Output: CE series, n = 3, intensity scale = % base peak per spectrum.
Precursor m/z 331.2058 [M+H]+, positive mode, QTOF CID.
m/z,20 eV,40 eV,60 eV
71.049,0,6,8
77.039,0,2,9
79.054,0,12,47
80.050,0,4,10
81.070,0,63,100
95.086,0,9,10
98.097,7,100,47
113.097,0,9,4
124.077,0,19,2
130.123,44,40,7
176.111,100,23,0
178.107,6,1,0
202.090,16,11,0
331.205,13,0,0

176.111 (C8H18NOS+) is most intense at low collision energy but is overtaken by 81.070 (C6H9+) at high collision energy.
Fragments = 202.090 C9H16NO2S+, 176.111 C8H18NOS+, 130.123 C7H16NO+, 124.077 C7H10NO+, 98.097 C6H12N+, 95.086 C7H11+, 81.070 C6H9+, 80.050 C5H6N+
Formula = C16H30N2O3S
Smiles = O=S(CC)C1CCCCC1NC(=O)NCCC1CCCCO1
